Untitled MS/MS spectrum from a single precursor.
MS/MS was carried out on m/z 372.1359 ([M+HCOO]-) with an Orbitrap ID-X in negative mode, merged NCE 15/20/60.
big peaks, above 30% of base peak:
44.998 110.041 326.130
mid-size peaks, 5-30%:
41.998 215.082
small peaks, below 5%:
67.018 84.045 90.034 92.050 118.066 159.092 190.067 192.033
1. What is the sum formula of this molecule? C18H18FN3O2
2. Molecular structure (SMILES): C1CCN(c2ccccc2)C(=O)C1NC(=O)Nc1cccc(F)c1
